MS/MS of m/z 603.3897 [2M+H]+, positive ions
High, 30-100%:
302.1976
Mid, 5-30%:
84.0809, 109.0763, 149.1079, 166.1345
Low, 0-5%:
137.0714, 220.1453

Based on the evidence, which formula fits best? C16H23N5O. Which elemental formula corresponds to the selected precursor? C32H47N10O2+. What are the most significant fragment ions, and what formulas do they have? 302.1976 C16H24N5O+, 220.1453 C12H18N3O+, 166.1345 C9H16N3+, 149.1079 C9H13N2+, 137.0714 C7H9N2O+, 109.0763 C6H9N2+, 84.0809 C5H10N+. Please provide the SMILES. Cc1[nH]nc(C)c1CC(=O)N1CCCCC1c1cnn(C)c1. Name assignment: 2-(3,5-dimethyl-1H-pyrazol-4-yl)-1-[2-(1-methyl-1H-pyrazol-4-yl)piperidin-1-yl]ethan-1-one. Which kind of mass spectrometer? Bruker timsTOF Pro 2. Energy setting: 20/40/60 eV combined. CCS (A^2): 250.6.
